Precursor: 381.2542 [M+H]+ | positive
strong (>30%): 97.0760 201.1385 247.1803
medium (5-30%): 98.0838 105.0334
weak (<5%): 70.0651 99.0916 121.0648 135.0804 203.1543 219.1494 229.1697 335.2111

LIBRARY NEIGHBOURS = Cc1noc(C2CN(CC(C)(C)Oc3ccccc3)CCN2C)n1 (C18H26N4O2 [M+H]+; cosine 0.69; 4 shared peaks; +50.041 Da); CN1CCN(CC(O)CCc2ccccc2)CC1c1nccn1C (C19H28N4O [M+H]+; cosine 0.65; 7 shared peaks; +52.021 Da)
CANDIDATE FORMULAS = C17H32N8S (-0.4 ppm), C18H38Cl2N4 (-1.1 ppm), C24H32N2O2 (+1.4 ppm), C19H32F4N2O (+4.9 ppm); 16 CHNOPSFCl formulas within 5 ppm
FORMULA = C24H32N2O2
DIAGNOSTIC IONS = 105.0334 = benzoyl
CLASS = Carbonyl compounds
SMILES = CCOC(CN1CCN(CC(C)C(=O)c2ccccc2)CC1)c1ccccc1
NAME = Eprazinone
INSTRUMENT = Orbitrap ID-X
COLLISION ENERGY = NCE 30%
